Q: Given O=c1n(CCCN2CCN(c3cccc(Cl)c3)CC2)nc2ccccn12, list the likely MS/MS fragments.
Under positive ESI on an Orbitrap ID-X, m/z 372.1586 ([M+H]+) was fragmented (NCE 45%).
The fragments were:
#MZ,abundance
96.0441,3.8
133.0758,4.4
148.0503,78.3
148.0867,19.1
176.0818,100.0
